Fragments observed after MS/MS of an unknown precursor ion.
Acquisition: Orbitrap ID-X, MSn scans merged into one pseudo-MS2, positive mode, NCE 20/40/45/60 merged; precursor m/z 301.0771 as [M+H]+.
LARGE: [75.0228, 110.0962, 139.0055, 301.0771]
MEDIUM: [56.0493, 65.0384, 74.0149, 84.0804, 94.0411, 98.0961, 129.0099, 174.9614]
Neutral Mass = 300.0699
Fragments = 174.9614 C6H4ClO2S+, 110.0962 C7H12N+, 98.0961 C6H12N+, 84.0804 C5H10N+, 75.0228 C6H3+
Formula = C13H17ClN2O2S
Smiles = O=S(=O)(c1cccc(Cl)c1)N1CC(N2CCCC2)C1
